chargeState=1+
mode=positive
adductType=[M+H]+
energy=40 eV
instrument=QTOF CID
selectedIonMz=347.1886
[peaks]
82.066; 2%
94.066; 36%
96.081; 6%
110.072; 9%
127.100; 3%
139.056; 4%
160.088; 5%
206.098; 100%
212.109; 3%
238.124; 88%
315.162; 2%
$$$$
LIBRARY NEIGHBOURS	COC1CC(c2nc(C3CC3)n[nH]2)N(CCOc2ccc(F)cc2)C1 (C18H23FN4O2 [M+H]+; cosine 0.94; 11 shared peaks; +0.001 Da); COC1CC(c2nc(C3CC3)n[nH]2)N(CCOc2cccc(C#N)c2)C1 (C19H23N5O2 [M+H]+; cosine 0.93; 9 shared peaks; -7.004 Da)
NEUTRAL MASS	346.1805
CANDIDATE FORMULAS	C18H23FN4O2 (+2.4 ppm), C18H31FOS2 (+3.7 ppm), C19H32Cl2O (-4.9 ppm), C17H31ClN2OS (-9.4 ppm); 44 CHNOPSFCl formulas within 10 ppm
FORMULA	C18H23FN4O2
SMILES	COC1CC(c2nc(C3CC3)n[nH]2)N(CCOc2ccccc2F)C1
